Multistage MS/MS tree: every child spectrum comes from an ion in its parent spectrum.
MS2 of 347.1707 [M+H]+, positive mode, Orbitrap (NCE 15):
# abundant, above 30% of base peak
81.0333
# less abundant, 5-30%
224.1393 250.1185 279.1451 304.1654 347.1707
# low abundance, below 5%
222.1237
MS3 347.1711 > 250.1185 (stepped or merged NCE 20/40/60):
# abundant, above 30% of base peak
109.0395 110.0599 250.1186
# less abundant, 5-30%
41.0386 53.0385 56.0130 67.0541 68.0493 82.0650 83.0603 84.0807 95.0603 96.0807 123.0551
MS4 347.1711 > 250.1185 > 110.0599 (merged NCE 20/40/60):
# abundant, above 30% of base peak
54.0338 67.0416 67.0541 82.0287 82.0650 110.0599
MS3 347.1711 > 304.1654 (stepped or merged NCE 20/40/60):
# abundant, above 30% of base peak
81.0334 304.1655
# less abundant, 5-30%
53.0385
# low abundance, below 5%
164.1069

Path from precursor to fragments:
C17H23N4O4+ -(C5H7NO)-> C12H16N3O3+ -(C6H8N2O2)-> C6H8NO+
C17H23N4O4+ -(CHNO)-> C16H22N3O3+
FORMULA	C17H22N4O4
NAME	3-[(3-CYCLOPROPYL-1,2,4-OXADIAZOL-5-YL)METHOXY]-N-[(FURAN-2-YL)METHYL]PIPERIDINE-1-CARBOXAMIDE
SMILES	O=C(NCc1ccco1)N1CCCC(OCc2nc(C3CC3)no2)C1
